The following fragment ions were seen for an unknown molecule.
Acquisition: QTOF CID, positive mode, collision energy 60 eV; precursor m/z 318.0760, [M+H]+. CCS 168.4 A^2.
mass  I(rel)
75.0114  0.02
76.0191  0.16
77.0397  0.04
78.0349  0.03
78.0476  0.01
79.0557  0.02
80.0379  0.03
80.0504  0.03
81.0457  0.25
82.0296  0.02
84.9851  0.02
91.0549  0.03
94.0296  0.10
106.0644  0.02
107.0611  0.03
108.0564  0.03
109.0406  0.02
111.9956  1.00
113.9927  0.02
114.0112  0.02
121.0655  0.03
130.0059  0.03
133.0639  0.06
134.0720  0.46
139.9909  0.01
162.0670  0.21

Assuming [M+H]+, subtracting the adduct gives 318.0760 - 1.0073 = 317.0687 Da for the neutral.
Mass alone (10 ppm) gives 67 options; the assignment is C14H12ClN5O2, error +2.4 ppm, RDBE 11.
The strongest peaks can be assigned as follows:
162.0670 C8H8N3O+, loss of C6H5ClN2O
134.0720 C7H8N3+, loss of C7H5ClN2O2
111.9956 C5H3ClN+, loss of C9H10N4O2
81.0457 C4H5N2+, loss of C10H8ClN3O2
80.0379 C4H4N2+, loss of C10H9ClN3O2
78.0349 C5H4N+, loss of C9H9ClN4O2
76.0191 C5H2N+, loss of C9H11ClN4O2
Portions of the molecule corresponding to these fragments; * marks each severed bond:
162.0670 *CCc1nnc(-c2ccco2)[nH]1
111.9956 *c1ncccc1Cl
78.0349 *c1cccnc1*
76.0191 *c1cccnc1*
Answer: C14H12ClN5O2, O=C(NCCc1nnc(-c2ccco2)[nH]1)c1ncccc1Cl
